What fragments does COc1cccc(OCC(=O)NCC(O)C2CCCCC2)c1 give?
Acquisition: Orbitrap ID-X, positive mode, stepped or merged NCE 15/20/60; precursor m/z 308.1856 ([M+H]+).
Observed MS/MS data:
strong (>30%): 67.0539 [C5H7+] 182.0812 [C9H12NO3+] 290.1753 [C17H24NO3+]
medium (5-30%): 42.0337 [C2H4N+] 109.0645 [C7H9O+] 109.1010 [C8H13+] 125.0594 [C7H9O2+] 126.1276 [C8H16N+] 137.0595 [C8H9O2+] 165.0546 [C9H9O3+] 194.0812 [C10H12NO3+] 308.1854 [C17H26NO4+]
